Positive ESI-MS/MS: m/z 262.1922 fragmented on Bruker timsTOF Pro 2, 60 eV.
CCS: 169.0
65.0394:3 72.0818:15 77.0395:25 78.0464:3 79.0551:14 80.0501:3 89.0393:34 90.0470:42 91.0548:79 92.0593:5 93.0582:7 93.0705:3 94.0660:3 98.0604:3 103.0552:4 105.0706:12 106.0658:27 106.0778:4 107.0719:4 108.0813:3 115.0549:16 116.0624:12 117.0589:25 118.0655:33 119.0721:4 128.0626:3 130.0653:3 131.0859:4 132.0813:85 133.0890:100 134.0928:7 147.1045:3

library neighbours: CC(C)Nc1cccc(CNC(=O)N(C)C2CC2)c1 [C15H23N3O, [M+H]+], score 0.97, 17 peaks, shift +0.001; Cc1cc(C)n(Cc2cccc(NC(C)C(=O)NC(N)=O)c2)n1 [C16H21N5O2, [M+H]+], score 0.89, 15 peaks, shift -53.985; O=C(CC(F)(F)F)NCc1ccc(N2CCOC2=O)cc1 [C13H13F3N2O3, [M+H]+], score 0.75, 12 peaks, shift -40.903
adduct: [M+H]+
candidate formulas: C12H24FN3O2 (-1.3 ppm), C15H23N3O (+3.1 ppm), C12H27N3OS (-9.8 ppm); 6 CHNOPSFCl formulas within 10 ppm
formula: C15H23N3O
precursor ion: C15H24N3O+
fragments: 133.0890 C9H11N+; 132.0813 C9H10N+; 91.0548 C7H7+; 90.0470 C7H6+; 89.0393 C7H5+
diagnostic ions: 91.0548 = benzyl/tropylium, 77.0395 = phenyl
groups: aniline nitrogen; urea; benzene ring; pyrrolidine
smiles: CC(C)Nc1cccc(CNC(=O)N2CCCC2)c1
